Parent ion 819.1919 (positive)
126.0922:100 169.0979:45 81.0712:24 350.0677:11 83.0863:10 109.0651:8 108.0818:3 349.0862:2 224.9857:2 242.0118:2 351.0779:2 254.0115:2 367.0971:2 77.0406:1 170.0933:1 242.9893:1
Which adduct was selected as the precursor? [2M+H]+
Which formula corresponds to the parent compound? C15H18F3N3O5S
Which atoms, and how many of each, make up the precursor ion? C30H37F6N6O10S2+
Annotate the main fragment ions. 126.0922 C7H12NO+; 109.0651 C7H9O+; 83.0863 C6H11+; 81.0712 C6H9+
SMILES: NC(=O)NC(=O)C1CCC(NS(=O)(=O)c2cccc(OC(F)(F)F)c2)CC1
Instrument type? Bruker timsTOF Pro 2
Which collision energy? 60 eV
CCS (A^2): 266.6
